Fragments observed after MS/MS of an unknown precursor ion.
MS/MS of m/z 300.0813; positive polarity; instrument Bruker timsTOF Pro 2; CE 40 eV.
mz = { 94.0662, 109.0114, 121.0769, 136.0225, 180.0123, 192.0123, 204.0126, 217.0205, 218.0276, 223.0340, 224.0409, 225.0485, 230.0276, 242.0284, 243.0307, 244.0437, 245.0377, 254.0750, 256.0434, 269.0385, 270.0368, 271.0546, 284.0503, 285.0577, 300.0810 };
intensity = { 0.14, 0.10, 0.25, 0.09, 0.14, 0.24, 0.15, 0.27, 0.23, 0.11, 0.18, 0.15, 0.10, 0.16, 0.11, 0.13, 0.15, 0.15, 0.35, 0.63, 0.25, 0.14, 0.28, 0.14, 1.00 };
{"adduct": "[M+H]+", "formula": "C15H13N3O2S", "rdbe": "11", "name": "2-[2-(1,5-dimethyl-1H-pyrazol-4-yl)ethenyl]-1,3-benzothiazole-6-carboxylic acid", "smiles": "Cc1c(C=Cc2nc3ccc(C(=O)O)cc3s2)cnn1C"}
